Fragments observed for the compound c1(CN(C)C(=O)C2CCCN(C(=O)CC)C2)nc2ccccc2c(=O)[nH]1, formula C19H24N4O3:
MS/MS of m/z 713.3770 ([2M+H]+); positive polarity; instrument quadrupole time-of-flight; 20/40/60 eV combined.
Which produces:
357.192:100[C19H25N4O3+] 190.099:19[C10H12N3O+]
